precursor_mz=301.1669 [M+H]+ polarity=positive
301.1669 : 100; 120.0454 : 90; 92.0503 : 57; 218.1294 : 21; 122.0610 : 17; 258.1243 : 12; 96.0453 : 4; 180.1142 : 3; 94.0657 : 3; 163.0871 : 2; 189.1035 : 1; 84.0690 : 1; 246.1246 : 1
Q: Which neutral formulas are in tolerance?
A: C10H26Cl2N6 (+0.1 ppm), C14H25N2O3P (-2.2 ppm), C16H20N4O2 (+3.3 ppm), C8H25ClN8S (-5.1 ppm), C9H17FN10O (+8.5 ppm); 24 CHNOPSFCl formulas within 10 ppm
Q: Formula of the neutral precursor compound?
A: C16H20N4O2
Q: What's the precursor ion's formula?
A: C16H21N4O2+
Q: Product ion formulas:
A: 218.1294 C12H16N3O+; 120.0454 C7H6NO+; 92.0503 C6H6N+
Q: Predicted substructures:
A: amide; tertiary amine; pyridine; piperazine
Q: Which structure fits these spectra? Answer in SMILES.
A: Cc1cc(CN2CCN(C(=O)c3cccnc3C)CC2)on1
Q: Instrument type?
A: Bruker timsTOF Pro 2
Q: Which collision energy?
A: stepped 20/40/60 eV
Q: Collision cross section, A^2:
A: 174.4
